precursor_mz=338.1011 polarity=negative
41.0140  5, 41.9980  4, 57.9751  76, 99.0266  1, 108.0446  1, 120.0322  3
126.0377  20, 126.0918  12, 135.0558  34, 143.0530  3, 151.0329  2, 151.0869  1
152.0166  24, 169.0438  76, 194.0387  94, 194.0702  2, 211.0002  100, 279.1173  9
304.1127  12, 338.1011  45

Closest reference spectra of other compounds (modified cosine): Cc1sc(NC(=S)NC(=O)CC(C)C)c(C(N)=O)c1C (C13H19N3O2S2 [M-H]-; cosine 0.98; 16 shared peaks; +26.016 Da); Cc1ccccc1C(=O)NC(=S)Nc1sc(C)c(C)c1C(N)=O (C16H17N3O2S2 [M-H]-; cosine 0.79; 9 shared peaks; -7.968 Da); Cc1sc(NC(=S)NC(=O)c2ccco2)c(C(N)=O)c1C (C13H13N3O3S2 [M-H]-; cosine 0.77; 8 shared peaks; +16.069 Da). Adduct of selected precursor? [M-H]-. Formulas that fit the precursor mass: C9H19Cl2N9O (-1.7 ppm), C11H22Cl2F3N3O (-2.4 ppm), C15H21N3O2S2 (+2.5 ppm), C11H21N3O7S (-4.8 ppm); 36 CHNOPSFCl formulas within 5 ppm. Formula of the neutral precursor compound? C15H21N3O2S2. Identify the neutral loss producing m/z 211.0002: C7H13NO. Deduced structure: Cc1sc(NC(=S)NC(=O)C2CCCCC2)c(C(N)=O)c1C. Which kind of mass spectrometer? Orbitrap ID-X. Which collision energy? stepped or merged NCE 20/30/60.
